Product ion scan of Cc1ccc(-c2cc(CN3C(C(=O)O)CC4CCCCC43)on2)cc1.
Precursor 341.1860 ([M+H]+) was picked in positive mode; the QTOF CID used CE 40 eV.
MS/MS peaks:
81.0705:4 C6H9+, 88.0397:13 C3H6NO2+, 91.0547:8 C7H7+, 95.0866:6 C7H11+, 109.1019:18 C8H13+, 136.1129:33 C9H14N+, 144.0816:18 C10H10N+, 154.1234:18 C9H16NO+, 160.1133:9, 172.0765:37 C11H10NO+, 182.1184:100 C10H16NO2+, 215.1191:4 C13H15N2O+, 267.1863:16 C18H23N2+, 295.1810:10 C19H23N2O+
CCS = 187.5
